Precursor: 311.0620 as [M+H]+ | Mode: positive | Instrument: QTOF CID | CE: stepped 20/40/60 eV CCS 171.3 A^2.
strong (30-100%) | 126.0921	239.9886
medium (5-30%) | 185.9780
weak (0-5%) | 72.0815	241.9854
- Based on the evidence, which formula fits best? C14H15ClN2O2S
- SMILES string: c1(SCCC(=O)N2CCCC2)nc2cc(Cl)ccc2o1
